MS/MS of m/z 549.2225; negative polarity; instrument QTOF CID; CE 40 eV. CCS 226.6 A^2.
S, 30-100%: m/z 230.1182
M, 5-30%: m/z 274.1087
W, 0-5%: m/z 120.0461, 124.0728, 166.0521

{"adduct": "[2M-H]-", "formula": "C15H17NO4", "precursor_ion": "C30H33N2O8-", "rdbe": "8", "smiles": "O=C(O)C1c2ccoc2CCN1C(=O)C1CC2CC2C1"}
